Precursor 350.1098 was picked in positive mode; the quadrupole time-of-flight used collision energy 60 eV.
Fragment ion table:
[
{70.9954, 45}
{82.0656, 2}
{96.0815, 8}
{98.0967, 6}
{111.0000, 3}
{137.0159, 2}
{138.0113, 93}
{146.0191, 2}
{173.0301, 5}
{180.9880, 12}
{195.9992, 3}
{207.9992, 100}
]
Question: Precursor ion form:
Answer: [M+H]+
Question: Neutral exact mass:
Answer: 349.1016
Question: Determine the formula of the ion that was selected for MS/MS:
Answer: C17H21ClN3OS+
Question: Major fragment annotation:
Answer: 207.9992 C10H7ClNS+, 173.0301 C10H7NS+, 111.0000 C6H4Cl+, 98.0967 C6H12N+, 96.0815 C6H10N+
Question: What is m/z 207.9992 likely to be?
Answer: C10H7ClNS+
Question: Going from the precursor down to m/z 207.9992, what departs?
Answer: C7H14N2O
Question: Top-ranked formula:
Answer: C17H20ClN3OS
Question: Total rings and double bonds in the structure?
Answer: 9
Question: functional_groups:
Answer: amide; tertiary amine; benzene ring; piperidine; thiazole; aryl chloride
Question: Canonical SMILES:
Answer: c1(-c2nc(CN3CCCCC3(C)C(N)=O)cs2)ccc(Cl)cc1
